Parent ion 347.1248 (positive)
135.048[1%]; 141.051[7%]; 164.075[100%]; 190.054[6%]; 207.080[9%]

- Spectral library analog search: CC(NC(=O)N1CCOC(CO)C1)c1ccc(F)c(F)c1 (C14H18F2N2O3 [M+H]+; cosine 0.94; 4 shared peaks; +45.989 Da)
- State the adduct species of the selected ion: [M+H]+
- Provide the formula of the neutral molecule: C15H20F2N2O3S
- Determine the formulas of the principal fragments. 190.054 C7H12NO3S+, 164.075 C6H14NO2S+, 141.051 C8H7F2+
- Index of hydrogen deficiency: 6
- What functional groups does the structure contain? sulfone, urea, benzene ring, aryl fluoride
- Structure, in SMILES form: CC1CN(C(=O)NC(C)c2cccc(F)c2F)CCS(=O)(=O)C1
- MS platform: Bruker timsTOF Pro 2
- Collision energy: 20 eV
- Collision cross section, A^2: 172.1
